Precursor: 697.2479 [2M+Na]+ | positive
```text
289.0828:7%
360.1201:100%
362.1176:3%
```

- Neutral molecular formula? C15H20ClN5O2
- MS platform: Bruker timsTOF Pro 2
- Which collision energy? 60 eV
- Collision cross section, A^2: 251.8
